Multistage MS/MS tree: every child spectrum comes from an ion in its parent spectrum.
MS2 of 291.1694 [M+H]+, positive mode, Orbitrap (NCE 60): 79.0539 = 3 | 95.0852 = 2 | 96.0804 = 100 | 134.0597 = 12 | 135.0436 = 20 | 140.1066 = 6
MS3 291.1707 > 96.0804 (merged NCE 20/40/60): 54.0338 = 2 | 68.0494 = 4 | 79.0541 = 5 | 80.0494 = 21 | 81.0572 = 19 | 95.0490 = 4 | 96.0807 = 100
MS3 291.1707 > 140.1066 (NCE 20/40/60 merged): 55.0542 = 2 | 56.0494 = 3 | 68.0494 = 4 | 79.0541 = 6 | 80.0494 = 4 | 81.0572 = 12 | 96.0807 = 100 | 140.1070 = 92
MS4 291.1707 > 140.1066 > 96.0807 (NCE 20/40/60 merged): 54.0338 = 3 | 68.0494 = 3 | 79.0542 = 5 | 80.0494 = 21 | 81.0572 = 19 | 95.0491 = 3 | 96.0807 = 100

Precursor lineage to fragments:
C16H23N2O3+ -(C10H13NO3)-> C6H10N+
C16H23N2O3+ -(C8H9NO2)-> C8H14NO+ -(C2H4O)-> C6H10N+
- Molecular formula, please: C16H22N2O3
- Canonical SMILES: O=C(CCC1CCCNC1)NCc1ccccc1C(=O)O
